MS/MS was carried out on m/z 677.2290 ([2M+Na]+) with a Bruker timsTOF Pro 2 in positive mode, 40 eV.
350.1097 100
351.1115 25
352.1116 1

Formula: C15H16F3N3O2
Precursor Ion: C30H32F6N6NaO4+
